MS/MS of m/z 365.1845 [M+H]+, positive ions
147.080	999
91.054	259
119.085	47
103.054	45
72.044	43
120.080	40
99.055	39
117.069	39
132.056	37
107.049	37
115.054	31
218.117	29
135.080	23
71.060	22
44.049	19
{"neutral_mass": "364.1787", "formula": "C22H24N2O3", "precursor_ion": "C22H25N2O3+", "fragments": "147.080 C10H11O+; 120.080 C8H10N+; 119.085 C9H11+; 117.069 C9H9+; 103.054 C8H7+; 99.055 C4H7N2O+; 91.054 C7H7+; 72.044 C3H6NO+", "rdbe": "12", "smiles": "COc1ccc2c(c1)C(C(=O)N1CCNC(=O)C1c1ccccc1C)CC2", "instrument": "Orbitrap ID-X", "collision_energy": "NCE 60%"}
